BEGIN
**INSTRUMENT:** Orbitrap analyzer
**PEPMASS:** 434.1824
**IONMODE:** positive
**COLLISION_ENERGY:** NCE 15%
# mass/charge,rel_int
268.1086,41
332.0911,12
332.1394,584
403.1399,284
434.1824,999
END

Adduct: [M+H]+
Neutral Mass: 433.1750
Candidate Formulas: C23H23N5O4 (+0.3 ppm), C21H25F2N5OS (+0.8 ppm), C12H28FN7O7S (-0.9 ppm), C20H32FNO4S2 (-1.3 ppm), C17H34Cl2FN3O2S (+4.3 ppm); 74 CHNOPSFCl formulas within 5 ppm
Formula: C23H23N5O4
Groups: amide, imide, urea, benzene ring, pyridine
Smiles: Cc1ccc(-c2cc(C(=O)NCC3CCCC34NC(=O)NC4=O)c3c(C)noc3n2)cc1
